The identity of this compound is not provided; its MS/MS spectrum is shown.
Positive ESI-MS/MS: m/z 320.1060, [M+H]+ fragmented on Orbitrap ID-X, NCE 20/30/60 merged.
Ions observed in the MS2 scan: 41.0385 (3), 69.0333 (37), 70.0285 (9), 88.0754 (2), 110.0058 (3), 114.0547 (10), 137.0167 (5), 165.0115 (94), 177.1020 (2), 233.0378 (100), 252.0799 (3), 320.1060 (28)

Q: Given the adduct [M+H]+, what is the neutral mass? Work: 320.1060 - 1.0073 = 319.0987 Da.
Q: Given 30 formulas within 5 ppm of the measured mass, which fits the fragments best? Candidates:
C14H19ClFNO4 +0.2 ppm, 96%
C15H17N3O3S -1.1 ppm, 100%
C9H16F3N3O6 -1.2 ppm, 96%
C10H18ClN7OS +1.6 ppm, 96%
C9H18N7O2PS +2.2 ppm, 100%
Candidate C15H17N3O3S preferred (-1.1 ppm, RDBE 9); candidates such as C9H18N7O2PS achieve the same coverage only with more heteroatom kinds.
Main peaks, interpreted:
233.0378 C11H9N2O2S+, loss of morpholine (C4H9NO)
165.0115 C7H5N2OS+, loss of C8H13NO2
114.0547 C5H8NO2+, loss of C10H10N2OS
70.0285 C3H4NO+, loss of C12H14N2O2S
69.0333 C4H5O+, loss of C11H13N3O2S
Substructure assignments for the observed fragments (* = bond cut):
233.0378 *C(=O)c1sc(NC(=O)C2CC2)c(C#N)c1C
114.0547 *C(=O)N1CCOCC1
69.0333 *C(=O)C1CC1
In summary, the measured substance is Cc1c(C(=O)N2CCOCC2)sc(NC(=O)C2CC2)c1C#N, of composition C15H17N3O3S.
Alternative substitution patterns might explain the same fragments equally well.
